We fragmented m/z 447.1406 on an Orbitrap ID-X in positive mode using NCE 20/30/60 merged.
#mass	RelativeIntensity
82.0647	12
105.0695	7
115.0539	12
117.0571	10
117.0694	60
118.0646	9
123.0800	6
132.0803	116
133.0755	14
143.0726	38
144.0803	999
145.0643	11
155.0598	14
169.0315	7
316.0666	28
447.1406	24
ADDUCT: [M+H]+
FORMULA: C22H26N2O4S2
SMILES: CCc1ccc(S(=O)(=O)C2CS(=O)(=O)CC2NCCc2c[nH]c3ccccc23)cc1
